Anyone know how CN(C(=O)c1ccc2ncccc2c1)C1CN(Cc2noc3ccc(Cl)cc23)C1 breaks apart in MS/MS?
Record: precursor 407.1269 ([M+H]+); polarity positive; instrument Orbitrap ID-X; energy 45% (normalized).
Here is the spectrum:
68.049 4 C4H6N+
156.044 21 C10H6NO+
166.005 3 C8H5ClNO+
211.086 5 C13H11N2O+
224.118 7 C14H14N3+
225.102 9 C14H13N2O+
254.129 100 C15H16N3O+
255.136 2
407.127 6 C22H20ClN4O2+
